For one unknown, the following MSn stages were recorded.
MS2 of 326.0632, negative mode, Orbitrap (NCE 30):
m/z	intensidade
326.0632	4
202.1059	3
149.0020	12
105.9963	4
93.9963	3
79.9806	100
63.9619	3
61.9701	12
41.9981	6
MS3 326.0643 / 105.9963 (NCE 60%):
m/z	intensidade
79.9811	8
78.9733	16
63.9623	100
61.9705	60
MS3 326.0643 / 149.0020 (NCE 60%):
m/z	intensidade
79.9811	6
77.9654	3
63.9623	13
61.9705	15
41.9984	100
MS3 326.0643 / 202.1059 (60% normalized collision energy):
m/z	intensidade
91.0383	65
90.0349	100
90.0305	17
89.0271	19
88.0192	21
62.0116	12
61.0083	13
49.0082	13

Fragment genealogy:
C13H16N3O3S2-, minus C11H12N2OS gives C2H4NO2S-
C13H16N3O3S2-, minus C10H11NS gives C3H5N2O3S-
- Ion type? [M-H]-
- Neutral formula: C13H17N3O3S2
- Translate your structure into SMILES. Cc1ccc(C)n1-c1sccc1C(=O)NCCS(N)(=O)=O
